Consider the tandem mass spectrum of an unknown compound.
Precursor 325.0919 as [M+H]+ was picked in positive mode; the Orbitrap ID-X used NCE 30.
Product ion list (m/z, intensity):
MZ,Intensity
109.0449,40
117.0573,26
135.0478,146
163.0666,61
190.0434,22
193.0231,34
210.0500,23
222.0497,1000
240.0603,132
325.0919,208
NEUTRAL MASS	324.0845
PRECURSOR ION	C17H14FN4S+
FRAGMENTS	222.0497 C10H9FN3S+; 193.0231 C9H6FN2S+; 109.0449 C7H6F+
DIAGNOSTIC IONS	109.0449 = fluorobenzyl
FORMULA	C17H13FN4S
RDBE	13
GROUPS	thioether, benzene ring, aryl fluoride
SMILES	Fc1ccc(Cc2nc3n(n2)N=C(c2ccccc2)CS3)cc1
